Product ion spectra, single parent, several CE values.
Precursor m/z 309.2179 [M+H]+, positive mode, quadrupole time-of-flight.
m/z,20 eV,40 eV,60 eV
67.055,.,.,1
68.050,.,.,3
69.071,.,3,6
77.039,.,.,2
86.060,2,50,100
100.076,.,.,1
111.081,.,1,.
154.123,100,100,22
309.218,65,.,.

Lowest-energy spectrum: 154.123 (C9H16NO+) on top. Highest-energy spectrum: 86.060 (C4H8NO+) on top.
What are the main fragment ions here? 154.123 C9H16NO+; 86.060 C4H8NO+. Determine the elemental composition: C17H28N2O3. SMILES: O=C(NC1CC12CCOCC2)C1COCCN1CC1CCC1.
